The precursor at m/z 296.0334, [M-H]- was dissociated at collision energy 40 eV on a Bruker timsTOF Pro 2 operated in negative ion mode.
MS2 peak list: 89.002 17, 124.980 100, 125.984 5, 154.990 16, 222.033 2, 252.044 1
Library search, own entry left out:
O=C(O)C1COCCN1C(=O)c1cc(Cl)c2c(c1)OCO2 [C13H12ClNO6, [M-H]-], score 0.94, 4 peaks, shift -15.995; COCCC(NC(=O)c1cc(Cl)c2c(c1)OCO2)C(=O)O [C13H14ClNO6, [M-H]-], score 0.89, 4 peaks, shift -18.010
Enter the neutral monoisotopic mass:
297.0404
Proposed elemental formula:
C13H12ClNO5
Can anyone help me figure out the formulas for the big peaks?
154.990 C7H4ClO2-, 124.980 C6H2ClO-, 89.002 C6HO-
2D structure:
O=C(O)C1CCN(C(=O)c2cc(Cl)c3c(c2)OCO3)C1
Assigned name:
1-(7-chloro-1,3-dioxaindane-5-carbonyl)pyrrolidine-3-carboxylic acid
